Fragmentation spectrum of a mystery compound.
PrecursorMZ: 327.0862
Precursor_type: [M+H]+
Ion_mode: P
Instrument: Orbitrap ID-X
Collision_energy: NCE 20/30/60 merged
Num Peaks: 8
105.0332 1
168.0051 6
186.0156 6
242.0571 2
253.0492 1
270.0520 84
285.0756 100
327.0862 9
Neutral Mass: 326.0790
Precursor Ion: C18H15O6+
Fragments: 285.0756 C16H13O5+; 270.0520 C15H10O5+
Neutral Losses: C2H2O (ketene) to 285.0756
Formula: C18H14O6
Rdbe: 12
Class: Phenylpropanoids and polyketides > Flavonoids
Groups: ester; phenol; methoxy; benzene ring
Smiles: COc1c(OC(C)=O)cc(O)c2c(=O)cc(-c3ccccc3)oc12
